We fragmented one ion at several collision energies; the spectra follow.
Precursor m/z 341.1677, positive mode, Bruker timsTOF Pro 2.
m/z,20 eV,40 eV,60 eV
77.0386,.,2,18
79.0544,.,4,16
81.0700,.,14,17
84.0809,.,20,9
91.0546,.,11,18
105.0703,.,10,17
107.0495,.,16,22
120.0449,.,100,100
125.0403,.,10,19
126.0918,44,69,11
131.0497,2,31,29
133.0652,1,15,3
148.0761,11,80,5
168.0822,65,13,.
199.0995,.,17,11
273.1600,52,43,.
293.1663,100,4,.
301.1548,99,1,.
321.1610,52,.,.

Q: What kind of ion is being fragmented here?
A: [M+H]+
Q: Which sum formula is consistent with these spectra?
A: C17H22F2N2O3
Q: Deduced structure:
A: CCOc1ccccc1C(F)(F)C(=O)N1CCCC(CC(N)=O)C1
Q: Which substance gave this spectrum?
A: 2-{1-[2-(2-ethoxyphenyl)-2,2-difluoroacetyl]piperidin-3-yl}acetamide
